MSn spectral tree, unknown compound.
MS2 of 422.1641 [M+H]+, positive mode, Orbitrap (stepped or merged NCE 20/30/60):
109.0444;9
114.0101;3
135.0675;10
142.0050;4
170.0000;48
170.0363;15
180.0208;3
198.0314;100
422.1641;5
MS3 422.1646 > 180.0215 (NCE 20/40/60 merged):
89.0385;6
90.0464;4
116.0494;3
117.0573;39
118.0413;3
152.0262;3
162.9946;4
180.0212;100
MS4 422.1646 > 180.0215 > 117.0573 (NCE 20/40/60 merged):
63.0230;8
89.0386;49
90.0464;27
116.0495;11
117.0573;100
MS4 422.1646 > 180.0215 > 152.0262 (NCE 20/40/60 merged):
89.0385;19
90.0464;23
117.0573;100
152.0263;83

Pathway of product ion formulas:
C21H26ClFN3O3+ -(C12H19FN2O2)-> C9H7ClNO+ -(CClO)-> C8H7N+
C21H26ClFN3O3+ -(C12H19FN2O2)-> C9H7ClNO+ -(CO)-> C8H7ClN+
Q: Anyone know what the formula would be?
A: C21H25ClFN3O3
Q: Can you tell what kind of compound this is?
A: Phenol ethers / Aminophenyl ethers
Q: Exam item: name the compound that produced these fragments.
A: Mosapride
Q: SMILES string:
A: c1cc(CN2CCOC(CNC(=O)c3cc(Cl)c(N)cc3OCC)C2)ccc1F
